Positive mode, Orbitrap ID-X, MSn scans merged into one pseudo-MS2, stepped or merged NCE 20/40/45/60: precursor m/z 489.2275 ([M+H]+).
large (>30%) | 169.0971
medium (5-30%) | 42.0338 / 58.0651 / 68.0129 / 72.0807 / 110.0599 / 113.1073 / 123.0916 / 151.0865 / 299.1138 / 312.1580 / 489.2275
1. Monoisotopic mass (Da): 488.2206
2. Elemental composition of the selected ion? C23H33N6O4S+
3. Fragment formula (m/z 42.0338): C2H4N+
4. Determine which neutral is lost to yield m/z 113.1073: C17H20N4O4S
5. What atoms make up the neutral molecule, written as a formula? C23H32N6O4S
6. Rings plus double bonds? 11
7. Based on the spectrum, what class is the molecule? Benzene and substituted derivatives / Benzenesulfonamides
8. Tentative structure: CCCc1nc(C)c2c(=O)nc(-c3cc(S(=O)(=O)N4CCN(CC)CC4)ccc3OCC)[nH]n12
